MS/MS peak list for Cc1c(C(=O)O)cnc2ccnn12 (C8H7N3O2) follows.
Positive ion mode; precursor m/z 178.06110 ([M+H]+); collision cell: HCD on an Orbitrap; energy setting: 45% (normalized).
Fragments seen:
54.03357 8
56.04921 9
66.03349 16
70.02837 8
78.03349 15
86.00320 100
94.02840 25
94.03959 20
105.04435 49
123.05487 11
132.05531 74
150.06586 23
160.05022 88
178.06084 20
